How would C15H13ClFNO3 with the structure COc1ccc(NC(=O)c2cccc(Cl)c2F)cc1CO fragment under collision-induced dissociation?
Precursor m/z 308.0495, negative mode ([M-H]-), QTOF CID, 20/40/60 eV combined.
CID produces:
(118.0303, 100) C7H4NO-
(128.9914, 54) C6H3ClF-
(134.0252, 22) C7H4NO2-
(148.0407, 84) C8H6NO2-
(162.0194, 33) C8H4NO3-
(164.0350, 28) C8H6NO3-
(293.0274, 68) C14H9ClFNO3-
(308.0494, 38) C15H12ClFNO3-
